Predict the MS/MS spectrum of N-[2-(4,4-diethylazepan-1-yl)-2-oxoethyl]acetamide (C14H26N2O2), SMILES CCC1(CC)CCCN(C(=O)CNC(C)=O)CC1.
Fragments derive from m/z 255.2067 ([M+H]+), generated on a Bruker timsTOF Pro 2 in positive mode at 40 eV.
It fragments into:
Tall (30-100%): 156.176
Medium (5-30%): 83.086 154.160 213.197
Short (0-5%): 69.070 97.101 168.175
CCS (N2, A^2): 160.8
